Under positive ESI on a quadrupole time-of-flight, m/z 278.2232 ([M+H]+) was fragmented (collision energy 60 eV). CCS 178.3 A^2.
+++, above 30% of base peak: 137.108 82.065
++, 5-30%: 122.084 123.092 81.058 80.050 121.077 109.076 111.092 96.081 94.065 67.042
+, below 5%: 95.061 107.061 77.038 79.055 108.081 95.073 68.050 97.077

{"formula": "C16H27N3O", "name": "N-(2-cyclopentylethyl)-2-(1,3,5-trimethyl-1H-pyrazol-4-yl)propanamide", "smiles": "n1c(C)c(C(C)C(=O)NCCC2CCCC2)c(C)n1C"}
